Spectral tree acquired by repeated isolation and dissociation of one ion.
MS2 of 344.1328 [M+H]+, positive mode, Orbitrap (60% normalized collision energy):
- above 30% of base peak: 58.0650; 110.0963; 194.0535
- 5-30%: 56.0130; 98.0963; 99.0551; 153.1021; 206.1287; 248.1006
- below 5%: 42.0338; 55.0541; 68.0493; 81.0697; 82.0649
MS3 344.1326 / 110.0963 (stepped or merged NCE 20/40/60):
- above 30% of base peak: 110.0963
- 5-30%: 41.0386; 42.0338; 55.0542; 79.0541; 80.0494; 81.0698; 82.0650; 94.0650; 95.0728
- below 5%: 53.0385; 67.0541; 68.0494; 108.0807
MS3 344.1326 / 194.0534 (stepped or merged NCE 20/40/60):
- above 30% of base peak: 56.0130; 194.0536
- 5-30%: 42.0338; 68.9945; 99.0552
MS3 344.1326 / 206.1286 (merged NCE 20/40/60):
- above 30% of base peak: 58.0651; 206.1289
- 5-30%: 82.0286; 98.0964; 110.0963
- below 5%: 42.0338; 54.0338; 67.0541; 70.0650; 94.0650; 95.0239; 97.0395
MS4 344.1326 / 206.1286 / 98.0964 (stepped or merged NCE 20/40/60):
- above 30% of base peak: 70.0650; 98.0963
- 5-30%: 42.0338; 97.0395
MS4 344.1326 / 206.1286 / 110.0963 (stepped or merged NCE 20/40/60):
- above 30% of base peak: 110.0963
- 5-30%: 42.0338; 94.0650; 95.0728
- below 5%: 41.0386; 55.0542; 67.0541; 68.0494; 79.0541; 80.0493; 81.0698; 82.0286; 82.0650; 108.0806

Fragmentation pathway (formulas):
C14H17F3N5O2+, minus C7H5F3N4O2 gives C7H12N+
C14H17F3N5O2+, minus C8H10N2O gives C6H7F3N3O+
C14H17F3N5O2+, minus C3HF3N2O gives C11H16N3O+, minus C5H4N2O gives C6H12N+
C14H17F3N5O2+, minus C3HF3N2O gives C11H16N3O+, minus C4H4N2O gives C7H12N+
{"formula": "C14H16F3N5O2", "smiles": "FC(F)(F)c1nnc(CN2CCCC(COc3ncccn3)C2)o1"}
